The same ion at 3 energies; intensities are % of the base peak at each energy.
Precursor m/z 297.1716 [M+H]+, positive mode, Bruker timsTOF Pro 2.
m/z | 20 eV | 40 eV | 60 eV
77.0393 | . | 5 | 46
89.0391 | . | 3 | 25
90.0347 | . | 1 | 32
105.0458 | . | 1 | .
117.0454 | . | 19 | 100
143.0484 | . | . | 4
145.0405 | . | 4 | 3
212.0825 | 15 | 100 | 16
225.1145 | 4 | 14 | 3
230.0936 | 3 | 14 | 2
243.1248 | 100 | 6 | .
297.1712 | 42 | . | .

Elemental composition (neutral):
C17H20N4O
Name:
5-cyclopropyl-N-(cyclopropylmethyl)-N-methyl-1-phenyl-1H-1,2,4-triazole-3-carboxamide
Structure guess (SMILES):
CN(CC1CC1)C(=O)c1nc(C2CC2)n(-c2ccccc2)n1
